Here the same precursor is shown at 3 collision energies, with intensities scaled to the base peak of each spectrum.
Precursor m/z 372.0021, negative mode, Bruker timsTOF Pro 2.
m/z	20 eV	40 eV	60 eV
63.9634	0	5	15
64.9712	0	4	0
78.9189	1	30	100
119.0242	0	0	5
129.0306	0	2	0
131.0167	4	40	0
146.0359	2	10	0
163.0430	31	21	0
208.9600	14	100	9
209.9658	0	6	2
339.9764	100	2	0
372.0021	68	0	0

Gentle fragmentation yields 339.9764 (C12H11BrN3O2S-) as the main ion, while stronger fragmentation makes 78.9189 (Br-) the main ion.
- What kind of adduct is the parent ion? [M-H]-
- Suggest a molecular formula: C13H16BrN3O3S
- Structure, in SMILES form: COC(CS(=O)(=O)Nc1ncc2[nH]ccc2c1Br)C1CC1
